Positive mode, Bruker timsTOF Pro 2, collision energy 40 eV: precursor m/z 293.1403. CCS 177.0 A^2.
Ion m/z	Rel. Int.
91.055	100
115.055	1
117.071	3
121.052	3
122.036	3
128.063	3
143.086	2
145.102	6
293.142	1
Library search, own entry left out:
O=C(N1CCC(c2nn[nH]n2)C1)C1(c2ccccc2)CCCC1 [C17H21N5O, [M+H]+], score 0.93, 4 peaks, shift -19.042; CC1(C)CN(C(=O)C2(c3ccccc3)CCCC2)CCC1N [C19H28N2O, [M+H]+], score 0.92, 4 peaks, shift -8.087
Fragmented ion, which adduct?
[M+H]+
Formula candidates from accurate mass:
C17H16N4O (+2.1 ppm), C11H21ClN4O3 (+9.6 ppm), C8H19F3N4O4 (-9.6 ppm), C14H26ClO2P (-9.8 ppm); 25 CHNOPSFCl formulas within 10 ppm
Assigned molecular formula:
C17H16N4O
Any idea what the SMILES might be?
c1ccc(C2CCC(c3nc(-c4ncccn4)no3)C2)cc1
